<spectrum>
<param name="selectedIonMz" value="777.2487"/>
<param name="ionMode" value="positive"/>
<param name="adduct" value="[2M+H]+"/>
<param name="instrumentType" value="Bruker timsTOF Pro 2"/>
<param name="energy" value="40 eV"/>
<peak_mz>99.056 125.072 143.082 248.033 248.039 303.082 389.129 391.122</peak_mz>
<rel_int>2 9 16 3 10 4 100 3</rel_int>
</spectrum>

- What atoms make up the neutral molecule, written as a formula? C18H20N4O4S
- Which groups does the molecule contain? amide; urea; benzene ring
- Give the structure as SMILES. C1(=O)NCCN1C1CN(C(=O)c2ccn(S(=O)(=O)c3ccc(C)cc3)c2)C1
